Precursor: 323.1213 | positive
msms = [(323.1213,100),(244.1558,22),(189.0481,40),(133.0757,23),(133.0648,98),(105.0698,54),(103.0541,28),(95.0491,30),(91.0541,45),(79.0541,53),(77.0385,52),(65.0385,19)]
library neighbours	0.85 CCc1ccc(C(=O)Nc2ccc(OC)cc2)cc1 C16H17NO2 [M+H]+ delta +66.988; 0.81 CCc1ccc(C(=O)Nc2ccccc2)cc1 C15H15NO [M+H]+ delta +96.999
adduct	[M+H]+
candidate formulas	C19H18N2OS (+0.1 ppm), C8H18ClF3N6O2 (+2.6 ppm), C16H16F2N2O3 (+3.5 ppm), C9H19N6O5P (-4.4 ppm); 30 CHNOPSFCl formulas within 5 ppm
formula	C19H18N2OS
precursor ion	C19H19N2OS+
diagnostic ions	77.0385 = phenyl
smiles	Cc1nc(-c2ccc(NC(=O)c3ccc(C)c(C)c3)cc2)cs1
instrument	Orbitrap ID-X, MSn scans merged into one pseudo-MS2
collision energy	merged NCE 20/40/45/60
